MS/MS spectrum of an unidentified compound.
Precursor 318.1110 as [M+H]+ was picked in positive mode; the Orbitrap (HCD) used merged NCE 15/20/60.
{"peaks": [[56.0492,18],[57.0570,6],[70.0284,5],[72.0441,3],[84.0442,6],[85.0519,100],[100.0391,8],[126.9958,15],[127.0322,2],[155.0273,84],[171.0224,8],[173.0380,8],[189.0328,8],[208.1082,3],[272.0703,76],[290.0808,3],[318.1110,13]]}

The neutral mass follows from [M+H]+ as 318.1110 - 1.0073 = 317.1037 Da.
With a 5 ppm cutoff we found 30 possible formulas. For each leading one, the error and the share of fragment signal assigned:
C10H21FNO7P -0.8 ppm, 99%
C12H19N3O5S -2.6 ppm, 100%
C11H17FN5O3P -5.0 ppm, 98%
best_formula=C12H19N3O5S ppm_error=-2.6 rdbe=5
Assign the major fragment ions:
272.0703 C10H14N3O4S+, loss of ethanol (C2H6O)
173.0380 C6H9N2O2S+, loss of C6H11NO3
126.9958 C4H3N2OS+, loss of C8H17NO4
85.0519 C4H7NO+, loss of C8H13N2O4S
56.0492 C3H6N+, loss of C9H14N2O5S
The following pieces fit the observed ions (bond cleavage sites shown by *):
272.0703 *C(=O)c1cn(CC)nc1S(=O)(=O)N1CCOCC1
85.0519 *N1CCOCC1
Identified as CCOC(=O)c1cn(CC)nc1S(=O)(=O)N1CCOCC1 (molecular formula C12H19N3O5S).
